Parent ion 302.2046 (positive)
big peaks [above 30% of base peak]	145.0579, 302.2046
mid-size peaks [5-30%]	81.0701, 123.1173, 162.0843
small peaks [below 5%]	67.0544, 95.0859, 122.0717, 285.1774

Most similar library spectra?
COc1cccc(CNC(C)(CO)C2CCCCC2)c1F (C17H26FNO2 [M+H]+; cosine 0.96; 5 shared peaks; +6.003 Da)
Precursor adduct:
[M+H]+
Mass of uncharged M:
301.1966
Which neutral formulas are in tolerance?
C12H26F3N3O2 (-1.3 ppm), C15H25F2N3O (+2.5 ppm), C15H28FN3S (-4.9 ppm), C8H22F3N9 (+7.6 ppm); 8 CHNOPSFCl formulas within 10 ppm
Proposed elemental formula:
C15H25F2N3O
Annotate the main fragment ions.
162.0843 C6H10F2N3+; 145.0579 C6H7F2N2+; 123.1173 C9H15+
Structure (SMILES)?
CC(C)C(NCc1cn(C)nc1C(F)F)C1(CO)CCC1
Which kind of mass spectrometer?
Bruker timsTOF Pro 2
Energy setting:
20 eV
CCS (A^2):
166.6
